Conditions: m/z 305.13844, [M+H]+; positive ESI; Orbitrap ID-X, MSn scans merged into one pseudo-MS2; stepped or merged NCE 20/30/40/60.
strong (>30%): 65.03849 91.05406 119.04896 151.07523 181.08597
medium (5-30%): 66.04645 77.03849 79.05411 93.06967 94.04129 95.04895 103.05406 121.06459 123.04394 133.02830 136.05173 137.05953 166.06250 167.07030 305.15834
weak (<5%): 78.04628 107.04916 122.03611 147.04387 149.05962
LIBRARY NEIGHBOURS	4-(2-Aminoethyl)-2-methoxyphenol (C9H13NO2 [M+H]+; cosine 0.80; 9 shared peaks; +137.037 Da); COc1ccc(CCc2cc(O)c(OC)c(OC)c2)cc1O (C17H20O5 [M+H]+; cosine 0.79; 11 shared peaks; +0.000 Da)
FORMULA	C17H20O5
PRECURSOR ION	C17H21O5+
FRAGMENTS	181.08597 C10H13O3+; 151.07523 C9H11O2+; 137.05953 C8H9O2+; 121.06459 C8H9O+; 119.04896 C8H7O+; 91.05406 C7H7+; 79.05411 C6H7+; 65.03849 C5H5+
NP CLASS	Shikimates and Phenylpropanoids; Stilbenoids
NAME	Dendrophenol
SMILES	c1(OC)cc(CCc2cc(OC)c(O)c(OC)c2)ccc1O
